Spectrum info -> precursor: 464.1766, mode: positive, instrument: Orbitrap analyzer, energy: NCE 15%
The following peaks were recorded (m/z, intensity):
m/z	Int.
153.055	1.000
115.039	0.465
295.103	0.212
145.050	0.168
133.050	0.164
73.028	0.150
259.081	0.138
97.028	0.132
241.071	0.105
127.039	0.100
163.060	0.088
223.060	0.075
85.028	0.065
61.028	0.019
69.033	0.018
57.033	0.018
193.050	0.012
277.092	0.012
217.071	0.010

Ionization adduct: [M+NH4]+. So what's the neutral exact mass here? 446.1424. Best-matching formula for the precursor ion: C19H30NO12+. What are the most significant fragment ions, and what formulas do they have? 295.103 C11H19O9+, 259.081 C11H15O7+, 153.055 C8H9O3+, 145.050 C6H9O4+, 133.050 C5H9O4+, 115.039 C5H7O3+, 97.028 C5H5O2+, 73.028 C3H5O2+. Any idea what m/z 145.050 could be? C6H9O4+. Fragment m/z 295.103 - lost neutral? C8H11NO3. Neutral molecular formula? C19H26O12. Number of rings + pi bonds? 7. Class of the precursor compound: Organooxygen compounds / Carbohydrates and carbohydrate conjugates. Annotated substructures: ester, alcohol, methoxy, glycoside, benzene ring. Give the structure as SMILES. COC(=O)c1ccccc1OC1OC(COC2OCC(O)C(O)C2O)C(O)C(O)C1O. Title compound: Gaultherin. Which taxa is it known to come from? Paeonia tenuifolia, Paeonia anomala, among others.
